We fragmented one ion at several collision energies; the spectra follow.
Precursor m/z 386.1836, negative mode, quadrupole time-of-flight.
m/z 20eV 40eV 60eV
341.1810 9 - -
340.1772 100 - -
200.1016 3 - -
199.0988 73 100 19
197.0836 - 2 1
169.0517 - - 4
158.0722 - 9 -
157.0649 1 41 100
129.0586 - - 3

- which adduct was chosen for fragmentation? [M+HCOO]-
- Best-fit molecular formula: C18H23N5O2
- In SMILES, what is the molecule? C(NC(=O)N1CCn2c(nnc2-c2ccccc2)C1)C1(OC)CCC1
- Putative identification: N-[(1-methoxycyclobutyl)methyl]-3-phenyl-5H,6H,7H,8H-[1,2,4]triazolo[4,3-a]pyrazine-7-carboxamide
